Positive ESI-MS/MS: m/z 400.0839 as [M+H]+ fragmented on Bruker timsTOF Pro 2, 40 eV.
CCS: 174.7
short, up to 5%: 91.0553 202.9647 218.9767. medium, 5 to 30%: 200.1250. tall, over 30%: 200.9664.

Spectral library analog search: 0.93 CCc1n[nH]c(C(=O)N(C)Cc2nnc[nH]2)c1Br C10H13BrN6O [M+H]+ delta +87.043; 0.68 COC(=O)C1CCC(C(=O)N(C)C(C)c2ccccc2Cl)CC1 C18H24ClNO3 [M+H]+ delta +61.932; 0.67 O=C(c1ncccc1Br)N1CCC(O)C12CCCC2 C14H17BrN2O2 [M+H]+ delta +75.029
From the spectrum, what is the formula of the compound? C17H20BrF2N3O
Elucidated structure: N(C)(C(=O)c1[nH]nc(CC)c1Br)C(CCc1ccccc1)C(F)F
